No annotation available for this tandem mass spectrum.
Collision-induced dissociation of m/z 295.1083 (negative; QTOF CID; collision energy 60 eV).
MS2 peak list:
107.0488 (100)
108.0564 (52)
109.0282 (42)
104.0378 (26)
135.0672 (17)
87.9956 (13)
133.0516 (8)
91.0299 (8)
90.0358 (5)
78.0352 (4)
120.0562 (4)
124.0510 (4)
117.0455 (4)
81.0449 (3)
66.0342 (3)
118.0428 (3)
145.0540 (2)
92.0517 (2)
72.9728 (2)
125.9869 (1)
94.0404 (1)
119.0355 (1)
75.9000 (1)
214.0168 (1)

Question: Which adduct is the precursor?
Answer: [M-H]-
Question: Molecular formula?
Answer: C12H17ClN6O
Question: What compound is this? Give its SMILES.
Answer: COC1CN(Cc2c(Cl)cnn2C)CC1c1c[nH]nn1
Question: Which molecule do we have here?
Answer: 4-[(3S,4S)-1-[(4-chloro-1-methyl-1H-pyrazol-5-yl)methyl]-4-methoxypyrrolidin-3-yl]-1H-1,2,3-triazole
